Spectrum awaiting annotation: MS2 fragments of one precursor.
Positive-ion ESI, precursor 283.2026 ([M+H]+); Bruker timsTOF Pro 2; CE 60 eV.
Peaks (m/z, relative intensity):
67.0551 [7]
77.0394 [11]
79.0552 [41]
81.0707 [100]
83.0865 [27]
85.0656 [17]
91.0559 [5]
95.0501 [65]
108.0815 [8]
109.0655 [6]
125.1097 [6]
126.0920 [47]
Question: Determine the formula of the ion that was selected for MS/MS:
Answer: C15H27N2O3+
Question: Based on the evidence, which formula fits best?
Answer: C15H26N2O3
Question: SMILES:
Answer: CCOC1(C(=O)NC2CCCC(C(N)=O)C2)CCCC1
